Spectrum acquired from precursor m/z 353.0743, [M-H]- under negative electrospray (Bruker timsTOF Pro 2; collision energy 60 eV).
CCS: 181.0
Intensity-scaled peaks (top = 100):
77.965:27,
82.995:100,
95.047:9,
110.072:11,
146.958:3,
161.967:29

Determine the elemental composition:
C14H18N4O3S2
Suggested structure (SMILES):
Cc1cc(N2CCCC(NS(=O)(=O)c3cccs3)C2=O)n(C)n1
